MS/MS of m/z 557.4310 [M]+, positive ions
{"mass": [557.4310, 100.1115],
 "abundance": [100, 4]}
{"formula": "C34H57N2O4+", "smiles": "CC(=O)OC1CC2CCC3C(CCC4(C)C3CC([N+]3(C)CCCCC3)C4OC(C)=O)C2(C)CC1N1CCCCC1", "name": "Vecuronium", "instrument": "Orbitrap ID-X", "collision_energy": "NCE 20%"}
